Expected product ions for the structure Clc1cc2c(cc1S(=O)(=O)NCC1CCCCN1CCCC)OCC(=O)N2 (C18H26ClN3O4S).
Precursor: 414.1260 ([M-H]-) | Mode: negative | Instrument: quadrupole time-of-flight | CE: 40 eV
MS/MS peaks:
- abundant (above 30% of base peak): 180.993	181.999	386.133	414.127
- less abundant (5-30%): 119.038	154.006	182.998	196.988	350.155	384.116
- low abundance (below 5%): 211.017	286.192
CCS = 194.7
